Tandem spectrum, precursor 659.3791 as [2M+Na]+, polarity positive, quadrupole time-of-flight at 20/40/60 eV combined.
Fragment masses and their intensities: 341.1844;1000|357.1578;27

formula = C18H26N2O3
fragments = 341.1844 C18H26N2NaO3+
